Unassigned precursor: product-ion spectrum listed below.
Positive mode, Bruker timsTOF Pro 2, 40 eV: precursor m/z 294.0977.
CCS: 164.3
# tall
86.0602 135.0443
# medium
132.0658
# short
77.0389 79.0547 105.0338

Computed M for [M+H]+: 294.0977 - 1.0073 = 293.0904
Formula: C14H15NO6, +1.7 ppm, RDBE 8 (one of 33 candidates at 10 ppm).
Annotated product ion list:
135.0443 C8H7O2+, loss of C6H9NO4; methylenedioxybenzyl or methoxybenzoyl
132.0658 C5H10NO3+, loss of C9H6O3
86.0602 C4H8NO+, loss of C10H8O5
77.0389 C6H5+, loss of C8H11NO6; phenyl
Fragments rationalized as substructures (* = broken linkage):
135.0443 *Cc1ccc2c(c1)OCO2
132.0658 *N1CCOCC1C(=O)O
86.0602 *C1COCCN1*
On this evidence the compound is 4-[2-(1,3-dioxaindan-5-yl)acetyl]morpholine-3-carboxylic acid (C14H15NO6), SMILES O=C(O)C1COCCN1C(=O)Cc1ccc2c(c1)OCO2.
